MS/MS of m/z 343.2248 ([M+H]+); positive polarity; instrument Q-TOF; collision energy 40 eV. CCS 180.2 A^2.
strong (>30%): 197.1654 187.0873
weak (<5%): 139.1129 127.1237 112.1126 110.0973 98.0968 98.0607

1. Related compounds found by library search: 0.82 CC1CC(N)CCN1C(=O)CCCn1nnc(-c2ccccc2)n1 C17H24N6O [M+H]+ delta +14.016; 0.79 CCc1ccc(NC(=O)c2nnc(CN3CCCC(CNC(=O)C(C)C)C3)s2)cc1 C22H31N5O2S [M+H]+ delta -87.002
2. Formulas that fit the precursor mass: C18H26N6O (+2.1 ppm), C17H30N2O5 (+6.0 ppm), C19H31FO4 (-9.1 ppm); 26 CHNOPSFCl formulas within 10 ppm
3. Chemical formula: C18H26N6O
4. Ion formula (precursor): C18H27N6O+
5. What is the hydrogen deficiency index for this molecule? 9
6. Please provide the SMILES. CC1CN(C(=O)CCCn2nnc(-c3ccccc3)n2)CC1(C)CN
